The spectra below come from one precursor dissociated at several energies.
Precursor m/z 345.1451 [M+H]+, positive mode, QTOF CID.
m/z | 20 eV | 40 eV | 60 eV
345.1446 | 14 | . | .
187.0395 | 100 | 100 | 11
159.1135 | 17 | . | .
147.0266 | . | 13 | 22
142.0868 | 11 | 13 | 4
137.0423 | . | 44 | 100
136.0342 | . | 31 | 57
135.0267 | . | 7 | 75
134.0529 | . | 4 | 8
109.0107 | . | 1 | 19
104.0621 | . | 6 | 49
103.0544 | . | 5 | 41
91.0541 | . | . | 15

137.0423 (C8H9S+) becomes the base peak at high energy, while 187.0395 (C9H9F2S+) holds that role at low energy.
- Assigned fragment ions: 187.0395 C9H9F2S+, 159.1135 C7H15N2O2+, 147.0266 C9H7S+, 142.0868 C7H12NO2+, 137.0423 C8H9S+, 136.0342 C8H8S+, 135.0267 C8H7S+, 109.0107 C6H5S+
- Molecular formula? C16H22F2N2O2S
- Write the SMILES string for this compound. CC(NCC1(C(N)=O)CCOCC1)c1ccc(SC(F)F)cc1
